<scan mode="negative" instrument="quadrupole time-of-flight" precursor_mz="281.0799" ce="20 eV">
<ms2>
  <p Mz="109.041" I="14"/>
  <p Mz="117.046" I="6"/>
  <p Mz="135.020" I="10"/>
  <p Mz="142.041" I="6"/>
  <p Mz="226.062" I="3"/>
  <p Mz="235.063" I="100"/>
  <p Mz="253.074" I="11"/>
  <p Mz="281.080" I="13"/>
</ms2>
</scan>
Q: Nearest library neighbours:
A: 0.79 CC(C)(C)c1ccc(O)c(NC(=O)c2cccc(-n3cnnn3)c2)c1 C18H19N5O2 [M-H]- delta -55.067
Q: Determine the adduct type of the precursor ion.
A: [M-H]-
Q: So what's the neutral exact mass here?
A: 282.0865
Q: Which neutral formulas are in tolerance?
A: C15H13F3O2 (+1.5 ppm), C13H10N6O2 (+2.3 ppm), C9H15F5O4 (-6.6 ppm), C9H16ClFN4O3 (-8.2 ppm); 38 CHNOPSFCl formulas within 10 ppm
Q: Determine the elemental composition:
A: C13H10N6O2
Q: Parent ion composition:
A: C13H9N6O2-
Q: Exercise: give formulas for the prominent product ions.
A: 135.020 C6H3N2O2-; 109.041 C5H5N2O-
Q: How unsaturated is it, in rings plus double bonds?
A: 12
Q: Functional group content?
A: amide; benzene ring; pyridine
Q: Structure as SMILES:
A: O=C(Nc1cnccc1O)c1cccc(-n2cnnn2)c1
